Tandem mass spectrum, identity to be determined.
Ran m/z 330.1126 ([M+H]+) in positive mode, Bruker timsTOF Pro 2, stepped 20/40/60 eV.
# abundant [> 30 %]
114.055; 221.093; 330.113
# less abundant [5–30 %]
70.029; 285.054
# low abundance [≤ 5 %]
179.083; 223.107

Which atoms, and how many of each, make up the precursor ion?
C13H20N3O5S+
Which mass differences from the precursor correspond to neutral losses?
C2H7N (dimethylamine or ethylamine) to 285.054
Empirical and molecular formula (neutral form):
C13H19N3O5S
Which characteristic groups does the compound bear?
aniline nitrogen, sulfonamide, carbamate, benzene ring, morpholine
Predicted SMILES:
CN(C)S(=O)(=O)Nc1cccc(OC(=O)N2CCOCC2)c1
